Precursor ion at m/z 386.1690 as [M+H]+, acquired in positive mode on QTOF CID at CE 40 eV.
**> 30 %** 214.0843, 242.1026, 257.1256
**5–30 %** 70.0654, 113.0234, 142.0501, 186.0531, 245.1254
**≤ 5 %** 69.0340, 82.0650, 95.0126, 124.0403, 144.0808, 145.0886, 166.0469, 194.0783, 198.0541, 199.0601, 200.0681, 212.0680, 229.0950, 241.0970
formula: C18H22F3N3O3
smiles: CN1CCN(c2ccc(C(F)(F)F)cc2CNC(=O)C2(C(=O)O)CC2)CC1
